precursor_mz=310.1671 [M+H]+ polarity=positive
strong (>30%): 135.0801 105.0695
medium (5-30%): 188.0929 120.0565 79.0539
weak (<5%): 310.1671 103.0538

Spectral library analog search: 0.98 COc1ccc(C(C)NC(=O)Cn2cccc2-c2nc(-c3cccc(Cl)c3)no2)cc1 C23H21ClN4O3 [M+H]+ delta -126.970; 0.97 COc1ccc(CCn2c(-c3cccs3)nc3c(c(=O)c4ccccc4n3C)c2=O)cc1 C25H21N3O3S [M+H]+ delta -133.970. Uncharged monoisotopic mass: 309.1590. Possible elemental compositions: C9H21ClFN9 (+1.9 ppm), C17H19N5O (+2.8 ppm), C9H20F5N5O (+3.3 ppm), C13H27NO5S (-3.8 ppm); 12 CHNOPSFCl formulas within 5 ppm. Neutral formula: C17H19N5O. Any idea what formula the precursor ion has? C17H20N5O+. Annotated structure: COc1ccccc1CCNc1cc(-n2cc(C)cn2)ncn1. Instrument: Orbitrap ID-X. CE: NCE 45%.
